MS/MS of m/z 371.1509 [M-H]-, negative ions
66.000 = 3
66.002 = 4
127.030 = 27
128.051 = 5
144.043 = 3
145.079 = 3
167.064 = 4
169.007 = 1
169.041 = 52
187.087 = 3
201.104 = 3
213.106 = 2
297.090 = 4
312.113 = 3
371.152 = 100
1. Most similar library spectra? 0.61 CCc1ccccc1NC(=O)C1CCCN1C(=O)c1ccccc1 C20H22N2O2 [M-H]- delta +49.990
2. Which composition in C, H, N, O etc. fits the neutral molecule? C22H20N4O2
3. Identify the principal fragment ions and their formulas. 201.104 C12H13N2O-; 169.041 C10H5N2O-; 167.064 C11H7N2-; 128.051 C9H6N-; 127.030 C8H3N2-
4. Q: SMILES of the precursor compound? n1cc(-c2ccc(C#N)cc2)oc1CN1CCCN(C(C)=O)c2ccccc21
5. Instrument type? Bruker timsTOF Pro 2
6. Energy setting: 20/40/60 eV combined
7. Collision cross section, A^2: 195.2
